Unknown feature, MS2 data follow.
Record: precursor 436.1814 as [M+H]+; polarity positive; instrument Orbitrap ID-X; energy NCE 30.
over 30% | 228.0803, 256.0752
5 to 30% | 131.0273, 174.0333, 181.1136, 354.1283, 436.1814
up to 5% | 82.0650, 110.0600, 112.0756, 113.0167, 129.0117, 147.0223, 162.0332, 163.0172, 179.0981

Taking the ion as [M+H]+, the neutral mass is 436.1814 - 1.0073 = 435.1741 Da.
Of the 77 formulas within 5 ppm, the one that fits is C20H26FN5O3S (+0.2 ppm, RDBE 10).
How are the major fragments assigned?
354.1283 C16H21FN3O3S+, loss of C4H6N2
256.0752 C10H14N3O3S+, loss of C10H13FN2
228.0803 C9H14N3O2S+, loss of C11H13FN2O
181.1136 C10H14FN2+, loss of C10H13N3O3S
174.0333 C5H8N3O2S+, loss of C15H19FN2O
162.0332 C4H8N3O2S+, loss of C16H19FN2O
82.0650 C5H8N+, loss of C15H19FN4O3S
Record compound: 1-(4-FLUOROPHENYL)-4-{1-[(1-METHYL-1H-IMIDAZOL-4-YL)SULFONYL]PIPERIDINE-4-CARBONYL}PIPERAZINE [C20H26FN5O3S] Cn1cnc(S(=O)(=O)N2CCC(C(=O)N3CCN(c4ccc(F)cc4)CC3)CC2)c1
